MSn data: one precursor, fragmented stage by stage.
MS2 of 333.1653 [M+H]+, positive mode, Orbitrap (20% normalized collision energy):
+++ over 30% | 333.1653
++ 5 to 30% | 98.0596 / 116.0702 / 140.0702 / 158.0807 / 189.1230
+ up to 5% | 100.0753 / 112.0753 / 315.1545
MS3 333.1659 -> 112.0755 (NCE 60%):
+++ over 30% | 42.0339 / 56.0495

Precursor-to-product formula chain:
C14H25N2O7+ -(C8H15NO6)-> C6H10NO+
Based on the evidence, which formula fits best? C14H24N2O7. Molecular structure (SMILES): CNC1C(O)C(NC)C2OC3(O)C(=O)CC(C)OC3OC2C1O. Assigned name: Spectinomycin.
